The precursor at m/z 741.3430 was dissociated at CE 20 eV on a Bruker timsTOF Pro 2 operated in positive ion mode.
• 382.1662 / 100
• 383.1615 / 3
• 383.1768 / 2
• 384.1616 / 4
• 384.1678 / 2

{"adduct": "[2M+Na]+", "formula": "C20H26ClN3O", "precursor_ion": "C40H52Cl2N6NaO2+"}
